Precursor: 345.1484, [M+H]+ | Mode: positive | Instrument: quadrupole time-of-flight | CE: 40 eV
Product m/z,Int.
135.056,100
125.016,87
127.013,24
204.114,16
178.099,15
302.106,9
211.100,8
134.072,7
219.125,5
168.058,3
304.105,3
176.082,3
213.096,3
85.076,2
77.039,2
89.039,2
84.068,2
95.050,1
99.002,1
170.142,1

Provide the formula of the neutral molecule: C18H21ClN4O. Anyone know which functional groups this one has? amide, tertiary amine, benzene ring, piperazine, pyrazole, aryl chloride. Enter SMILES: C1CN(C(=O)c2n[nH]c3c2CCC3)CCN1Cc1ccccc1Cl.
